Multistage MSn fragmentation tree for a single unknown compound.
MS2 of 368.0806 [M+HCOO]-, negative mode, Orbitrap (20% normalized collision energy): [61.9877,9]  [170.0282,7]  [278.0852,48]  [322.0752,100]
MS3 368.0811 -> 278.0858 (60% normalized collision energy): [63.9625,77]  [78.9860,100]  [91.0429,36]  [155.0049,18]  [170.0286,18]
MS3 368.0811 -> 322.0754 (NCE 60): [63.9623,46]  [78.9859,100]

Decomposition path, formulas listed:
C16H18NO7S- -(C2H2O4)-> C14H16NO3S-
C16H18NO7S- -(CH2O2)-> C15H16NO5S-
Question: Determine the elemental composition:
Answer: C15H17NO5S
Question: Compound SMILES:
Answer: CS(=O)(=O)c1cc(NC(=O)CC2C=CCC2)cc(C(=O)O)c1
